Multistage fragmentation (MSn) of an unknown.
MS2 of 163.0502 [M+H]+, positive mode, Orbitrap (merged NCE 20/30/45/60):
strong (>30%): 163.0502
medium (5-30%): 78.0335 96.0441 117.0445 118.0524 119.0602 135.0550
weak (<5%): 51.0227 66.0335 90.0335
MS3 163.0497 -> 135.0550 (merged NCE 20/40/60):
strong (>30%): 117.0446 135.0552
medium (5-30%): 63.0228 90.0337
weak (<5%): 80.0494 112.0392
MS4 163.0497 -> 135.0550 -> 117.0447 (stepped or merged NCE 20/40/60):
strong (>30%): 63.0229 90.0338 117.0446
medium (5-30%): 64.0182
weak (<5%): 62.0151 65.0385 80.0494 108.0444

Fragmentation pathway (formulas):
C8H7N2O2+ -(CO)-> C7H7N2O+ -(H2O)-> C7H5N2+
Formula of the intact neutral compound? C8H6N2O2
Annotated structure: O=C(O)c1ccn2ccnc2c1
Name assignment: Imidazo[1,2-a]pyridine-7-carboxylic acid
